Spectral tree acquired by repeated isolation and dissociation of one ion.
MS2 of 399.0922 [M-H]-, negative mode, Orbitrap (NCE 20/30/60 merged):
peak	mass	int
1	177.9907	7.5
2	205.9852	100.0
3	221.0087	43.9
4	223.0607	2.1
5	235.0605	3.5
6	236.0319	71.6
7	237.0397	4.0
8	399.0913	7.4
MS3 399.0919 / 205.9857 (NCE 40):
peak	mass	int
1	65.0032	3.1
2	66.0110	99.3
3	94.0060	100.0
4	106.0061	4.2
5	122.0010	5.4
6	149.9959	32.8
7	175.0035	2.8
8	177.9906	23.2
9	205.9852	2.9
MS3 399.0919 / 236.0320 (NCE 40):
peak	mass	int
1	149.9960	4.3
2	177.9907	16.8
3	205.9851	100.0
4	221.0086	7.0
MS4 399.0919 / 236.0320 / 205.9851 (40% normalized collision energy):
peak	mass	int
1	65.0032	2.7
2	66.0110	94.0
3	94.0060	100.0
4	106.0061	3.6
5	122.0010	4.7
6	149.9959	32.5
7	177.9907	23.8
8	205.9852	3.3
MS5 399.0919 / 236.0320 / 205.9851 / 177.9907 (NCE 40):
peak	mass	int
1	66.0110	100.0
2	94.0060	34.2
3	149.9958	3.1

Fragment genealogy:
C17H19O11-, minus C6H11O5 gives C11H8O6-, minus C2H6 gives C9H2O6-, minus CO gives C8H2O5-
FORMULA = C17H20O11
CLASS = Phenylpropanoids and polyketides > Coumarins and derivatives > Coumarin glycosides
SMILES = COc1c(OC2OC(CO)C(O)C(O)C2O)c(OC)c2oc(=O)ccc2c1O
NAME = 5-Hydroxyisofraxidin 7-beta-D-Glucoside
